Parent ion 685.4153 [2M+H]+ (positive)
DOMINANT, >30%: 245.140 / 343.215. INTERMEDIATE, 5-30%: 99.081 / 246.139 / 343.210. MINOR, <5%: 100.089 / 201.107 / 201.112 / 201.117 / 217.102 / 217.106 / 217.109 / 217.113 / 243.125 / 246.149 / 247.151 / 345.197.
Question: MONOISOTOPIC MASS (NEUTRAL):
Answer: 342.2056
Question: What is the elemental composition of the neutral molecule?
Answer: C19H26N4O2
Question: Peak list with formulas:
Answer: 245.140 C13H17N4O+; 99.081 C6H11O+
Question: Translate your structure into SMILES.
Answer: CC1(Cn2c(-c3ccccc3)nnc2N2CCCOCC2)CCCO1
Question: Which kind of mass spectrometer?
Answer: Bruker timsTOF Pro 2
Question: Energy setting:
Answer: 60 eV
